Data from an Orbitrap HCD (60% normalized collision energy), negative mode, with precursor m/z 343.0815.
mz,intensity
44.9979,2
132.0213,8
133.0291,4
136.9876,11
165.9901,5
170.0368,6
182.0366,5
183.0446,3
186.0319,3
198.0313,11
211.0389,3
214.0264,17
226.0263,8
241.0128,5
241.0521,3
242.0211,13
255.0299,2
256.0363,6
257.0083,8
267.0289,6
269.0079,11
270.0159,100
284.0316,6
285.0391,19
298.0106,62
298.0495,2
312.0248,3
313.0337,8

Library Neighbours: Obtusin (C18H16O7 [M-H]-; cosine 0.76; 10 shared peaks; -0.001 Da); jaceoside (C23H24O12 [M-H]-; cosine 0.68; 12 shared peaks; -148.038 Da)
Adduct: [M-H]-
Candidate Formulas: C13H25ClO4S2 (+1.4 ppm), C18H16O7 (-2.4 ppm), C14H12F4N4O2 (-2.5 ppm), C8H17ClF4N4O4 (+3.9 ppm); 52 CHNOPSFCl formulas within 5 ppm
Formula: C18H16O7
Fragments: 313.0337 C16H9O7-; 285.0391 C15H9O6-; 284.0316 C15H8O6-; 267.0289 C15H7O5-; 186.0319 C11H6O3-; 170.0368 C11H6O2-
Rdbe: 11
Class: O-methylated flavonoids
Smiles: COc1ccc(-c2cc(=O)c3c(O)c(OC)c(OC)cc3o2)cc1O
Name: Eupatorin
Main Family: Asteraceae
